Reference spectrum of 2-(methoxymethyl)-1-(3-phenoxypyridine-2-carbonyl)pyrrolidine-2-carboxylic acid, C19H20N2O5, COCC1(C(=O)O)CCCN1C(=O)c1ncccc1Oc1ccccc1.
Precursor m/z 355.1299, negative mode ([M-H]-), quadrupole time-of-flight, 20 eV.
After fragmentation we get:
peak_mz: [196.0404,251.1191,355.1306,82.0667,279.1140,93.0349,185.0713,146.0605,80.0504]
i: [1.00,1.00,0.61,0.32,0.24,0.14,0.05,0.04,0.03]
assignment: ["C12H6NO2-","C16H15N2O-","C19H19N2O5-","C5H8N-","C17H15N2O2-","C6H5O-","C11H9N2O-","C9H8NO-","C5H6N-"]
CCS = 182.4
